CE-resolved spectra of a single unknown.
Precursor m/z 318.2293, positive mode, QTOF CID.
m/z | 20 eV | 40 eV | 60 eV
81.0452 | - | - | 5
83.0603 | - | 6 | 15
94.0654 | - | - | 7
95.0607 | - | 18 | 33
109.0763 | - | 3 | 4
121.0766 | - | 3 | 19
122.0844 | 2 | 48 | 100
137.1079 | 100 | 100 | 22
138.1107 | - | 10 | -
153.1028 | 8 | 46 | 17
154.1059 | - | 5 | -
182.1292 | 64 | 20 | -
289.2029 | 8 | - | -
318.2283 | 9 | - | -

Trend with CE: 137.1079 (C8H13N2+) dominant early, 122.0844 (C7H10N2+) dominant late.
Precursor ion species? [M+H]+
What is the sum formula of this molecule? C17H27N5O
Report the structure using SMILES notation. Cn1nccc1C1OCCC1CNCc1c[nH]nc1C(C)(C)C
Chemical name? [(3-tert-butyl-1H-pyrazol-4-yl)methyl]({[(2R,3S)-2-(1-methyl-1H-pyrazol-5-yl)oxolan-3-yl]methyl})amine
